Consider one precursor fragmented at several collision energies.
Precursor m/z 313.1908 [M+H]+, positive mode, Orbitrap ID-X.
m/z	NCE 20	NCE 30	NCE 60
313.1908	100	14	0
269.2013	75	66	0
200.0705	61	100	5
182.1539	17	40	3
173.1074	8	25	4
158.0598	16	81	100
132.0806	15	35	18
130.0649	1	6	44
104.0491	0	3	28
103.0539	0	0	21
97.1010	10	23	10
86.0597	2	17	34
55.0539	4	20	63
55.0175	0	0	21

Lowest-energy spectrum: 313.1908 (C19H25N2O2+) on top. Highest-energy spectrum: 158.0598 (C10H8NO+) on top.
Q: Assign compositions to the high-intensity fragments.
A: 269.2013 C18H25N2+; 200.0705 C12H10NO2+; 173.1074 C11H13N2+; 158.0598 C10H8NO+; 132.0806 C9H10N+; 130.0649 C9H8N+; 97.1010 C7H13+; 86.0597 C4H8NO+
Q: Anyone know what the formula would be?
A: C19H24N2O2
Q: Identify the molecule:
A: N-(CYCLOHEXYLMETHYL)-3-(3-PHENYL-1,2-OXAZOL-4-YL)PROPANAMIDE
Q: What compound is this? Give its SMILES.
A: O=C(CCc1conc1-c1ccccc1)NCC1CCCCC1
